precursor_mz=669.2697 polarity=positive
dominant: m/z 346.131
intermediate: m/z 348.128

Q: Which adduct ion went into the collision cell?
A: [2M+Na]+
Q: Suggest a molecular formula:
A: C16H22ClN3O2
Q: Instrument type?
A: Bruker timsTOF Pro 2
Q: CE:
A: 60 eV
Q: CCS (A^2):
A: 262.8
